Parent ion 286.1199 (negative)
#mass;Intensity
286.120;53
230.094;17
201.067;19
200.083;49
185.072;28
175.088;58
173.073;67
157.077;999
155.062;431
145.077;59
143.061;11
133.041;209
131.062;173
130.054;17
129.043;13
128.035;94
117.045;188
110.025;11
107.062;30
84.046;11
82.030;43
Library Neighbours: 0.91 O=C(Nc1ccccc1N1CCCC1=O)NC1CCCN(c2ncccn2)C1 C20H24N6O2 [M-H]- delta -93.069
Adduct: [M-H]-
Formula: C15H17N3O3
Smiles: O=C1CCCN1c1ccccc1NC(=O)C1CCC(=O)N1
Instrument: Bruker timsTOF Pro 2
Collision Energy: 40 eV
Ccs: 167.3
